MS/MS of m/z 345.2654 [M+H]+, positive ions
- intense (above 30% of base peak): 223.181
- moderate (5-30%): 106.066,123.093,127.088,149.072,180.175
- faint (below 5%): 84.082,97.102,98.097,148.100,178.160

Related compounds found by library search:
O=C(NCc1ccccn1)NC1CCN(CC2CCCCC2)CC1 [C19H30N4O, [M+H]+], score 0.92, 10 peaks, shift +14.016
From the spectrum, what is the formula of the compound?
C20H32N4O
Precursor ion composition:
C20H33N4O+
Annotate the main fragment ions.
223.181 C13H23N2O+; 149.072 C8H9N2O+; 127.088 C6H11N2O+; 123.093 C7H11N2+; 106.066 C7H8N+
Hallmark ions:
84.082 = tetrahydropyridinium (piperidine type)
Record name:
1-[1-(cyclohexylmethyl)piperidin-4-yl]-3-[(3-methylpyridin-2-yl)methyl]urea
Putative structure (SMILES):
Cc1cccnc1CNC(=O)NC1CCN(CC2CCCCC2)CC1
MS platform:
Bruker timsTOF Pro 2
Which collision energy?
40 eV
CCS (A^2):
190.0
